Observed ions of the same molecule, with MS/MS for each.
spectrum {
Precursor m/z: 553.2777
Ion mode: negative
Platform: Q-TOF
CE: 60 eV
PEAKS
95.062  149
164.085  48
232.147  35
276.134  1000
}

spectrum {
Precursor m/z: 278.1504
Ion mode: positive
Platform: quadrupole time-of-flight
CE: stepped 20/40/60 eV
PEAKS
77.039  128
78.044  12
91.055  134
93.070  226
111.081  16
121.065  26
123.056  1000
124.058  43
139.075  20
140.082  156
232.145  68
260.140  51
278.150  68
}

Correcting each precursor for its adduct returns 277.1425 from 553.2777 as [2M-H]-; 277.1431 from 278.1504 as [M+H]+.
Which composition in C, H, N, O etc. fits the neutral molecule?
C14H19N3O3
Which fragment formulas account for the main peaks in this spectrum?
from the [2M-H]- precursor, 276.134 C14H18N3O3-; 232.147 C13H18N3O-; 164.085 C8H10N3O-; 95.062 C5H7N2-
Output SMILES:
Cc1cn(C)nc1C(=O)NC1CC2CC(C(=O)O)CC21
